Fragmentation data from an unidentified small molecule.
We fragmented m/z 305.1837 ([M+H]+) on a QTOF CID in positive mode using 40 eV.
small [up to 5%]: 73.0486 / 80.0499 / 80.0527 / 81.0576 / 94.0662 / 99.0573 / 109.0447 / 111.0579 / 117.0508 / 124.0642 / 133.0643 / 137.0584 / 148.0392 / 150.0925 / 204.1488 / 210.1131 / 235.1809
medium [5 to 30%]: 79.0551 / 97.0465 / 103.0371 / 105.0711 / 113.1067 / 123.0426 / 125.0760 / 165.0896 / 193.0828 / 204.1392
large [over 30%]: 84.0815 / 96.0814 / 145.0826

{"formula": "C15H23F3N2O", "smiles": "NC1CC12CC(NC(=O)CC1CCC(C(F)(F)F)CC1)C2"}
